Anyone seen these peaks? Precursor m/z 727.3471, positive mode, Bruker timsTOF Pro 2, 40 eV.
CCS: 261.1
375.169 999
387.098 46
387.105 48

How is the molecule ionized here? [2M+Na]+
Chemical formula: C21H24N2O3
Annotate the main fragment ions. 375.169 C21H24N2NaO3+
